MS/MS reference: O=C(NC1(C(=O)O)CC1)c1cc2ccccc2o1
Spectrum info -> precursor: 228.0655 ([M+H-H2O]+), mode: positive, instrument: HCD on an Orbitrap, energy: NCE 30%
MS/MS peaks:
106.0287 5
128.0618 4
129.0698 32
131.0491 37
144.0806 3 C10H10N+
145.0284 67 C9H5O2+
145.0647 6
157.0647 8
172.0758 9 C11H10NO+
182.0600 4 C12H8NO+
200.0706 100 C12H10NO2+
